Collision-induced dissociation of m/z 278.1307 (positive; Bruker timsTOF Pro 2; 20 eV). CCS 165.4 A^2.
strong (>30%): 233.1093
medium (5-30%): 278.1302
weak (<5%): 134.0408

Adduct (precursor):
[M+H]+
Give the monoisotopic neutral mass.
277.1227
Elemental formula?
C14H16FN3O2
Elemental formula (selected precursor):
C14H17FN3O2+
Which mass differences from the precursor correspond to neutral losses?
CH3NO (formamide (or NH3 + CO)) to 233.1093
Tentative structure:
O=C(N)C1C(C)OCCN1Cc1ccc(C#N)c(F)c1
